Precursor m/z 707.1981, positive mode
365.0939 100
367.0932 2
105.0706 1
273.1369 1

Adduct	[2M+Na]+
Formula	C18H18N2O3S
Groups	sulfone, benzene ring
Smiles	Cc1cccc(CS(=O)(=O)Cc2nc(-c3cccc(C)c3)no2)c1
Instrument	Bruker timsTOF Pro 2
Collision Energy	stepped 20/40/60 eV
Ccs	245.8
